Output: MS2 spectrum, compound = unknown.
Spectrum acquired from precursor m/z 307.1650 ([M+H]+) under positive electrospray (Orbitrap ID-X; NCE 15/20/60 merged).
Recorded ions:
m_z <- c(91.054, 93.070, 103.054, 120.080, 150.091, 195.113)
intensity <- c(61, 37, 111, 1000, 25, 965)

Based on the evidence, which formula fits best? C16H22N2O4. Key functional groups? amide; alcohol; carbamate; benzene ring. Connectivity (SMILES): NC(=O)C(O)C(Cc1ccccc1)NC(=O)OC1CCCC1.
